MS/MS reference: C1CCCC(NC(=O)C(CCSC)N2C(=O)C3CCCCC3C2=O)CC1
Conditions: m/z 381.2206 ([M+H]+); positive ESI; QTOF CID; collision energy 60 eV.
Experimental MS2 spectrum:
mass=79.0557;height=3, mass=81.0712;height=16, mass=82.0299;height=32, mass=84.0455;height=3, mass=93.0711;height=4, mass=109.0657;height=11, mass=121.1016;height=6, mass=136.1128;height=5, mass=137.0715;height=2, mass=163.0887;height=3, mass=164.1078;height=19, mass=180.1031;height=9, mass=191.1185;height=6, mass=192.1030;height=100, mass=194.1181;height=6, mass=219.1138;height=6, mass=237.1237;height=10
